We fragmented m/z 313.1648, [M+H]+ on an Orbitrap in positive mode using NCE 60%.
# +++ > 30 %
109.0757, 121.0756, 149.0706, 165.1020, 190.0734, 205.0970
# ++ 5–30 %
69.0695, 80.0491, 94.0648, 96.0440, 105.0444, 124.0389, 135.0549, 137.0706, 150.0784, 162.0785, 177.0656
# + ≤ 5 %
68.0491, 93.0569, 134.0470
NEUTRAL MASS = 312.1586
PRECURSOR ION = C17H21N4O2+
FRAGMENTS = 205.0970 C11H13N2O2+, 190.0734 C10H10N2O2+, 165.1020 C9H13N2O+, 149.0706 C8H9N2O+, 121.0756 C7H9N2+, 109.0757 C6H9N2+, 96.0440 C5H6NO+, 94.0648 C6H8N+
FORMULA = C17H20N4O2
RDBE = 10
GROUPS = amide; methoxy; pyridine; pyrazole
SMILES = COc1cnc2c(c1)CCCN2C(=O)C1CC1c1ccnn1C
